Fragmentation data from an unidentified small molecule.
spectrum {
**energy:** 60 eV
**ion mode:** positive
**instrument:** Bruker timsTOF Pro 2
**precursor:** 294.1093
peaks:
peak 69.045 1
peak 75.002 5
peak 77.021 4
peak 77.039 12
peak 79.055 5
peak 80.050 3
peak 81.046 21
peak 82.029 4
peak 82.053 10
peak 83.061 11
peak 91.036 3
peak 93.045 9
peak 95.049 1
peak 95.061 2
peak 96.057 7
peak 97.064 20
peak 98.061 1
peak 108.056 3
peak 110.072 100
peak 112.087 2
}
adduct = [M+H]+
neutral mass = 293.1010
precursor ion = C11H18F2N3O2S+
fragments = 93.045 C5H5N2+, 83.061 C4H7N2+, 82.053 C4H6N2+
formula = C11H17F2N3O2S
name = 1-(2,2-difluoro-3,3-dimethylcyclopropyl)-N-methyl-N-(1-methyl-1H-pyrazol-3-yl)methanesulfonamide
smiles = CN(c1ccn(C)n1)S(=O)(=O)CC1C(C)(C)C1(F)F
